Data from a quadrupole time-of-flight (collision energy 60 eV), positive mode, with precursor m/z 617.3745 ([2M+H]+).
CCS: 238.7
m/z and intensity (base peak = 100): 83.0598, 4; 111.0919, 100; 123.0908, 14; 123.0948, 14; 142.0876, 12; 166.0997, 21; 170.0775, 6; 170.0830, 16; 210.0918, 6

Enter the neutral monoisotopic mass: 308.1848
State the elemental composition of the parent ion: C30H49N8O6+
State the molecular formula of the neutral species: C15H24N4O3
What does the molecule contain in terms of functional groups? carboxylic acid, urea, piperidine, pyrazole
SMILES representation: CCc1nn(C)cc1CNC(=O)N1CC(C)CC(C(=O)O)C1
